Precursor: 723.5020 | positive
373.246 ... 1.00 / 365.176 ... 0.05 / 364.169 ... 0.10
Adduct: [2M+Na]+
Neutral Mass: 350.2569
Formula: C20H34N2O3
Precursor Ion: C40H68N4NaO6+
Fragments: 373.246 C20H34N2NaO3+
Instrument: Bruker timsTOF Pro 2
Collision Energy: 20 eV
Ccs: 264.1
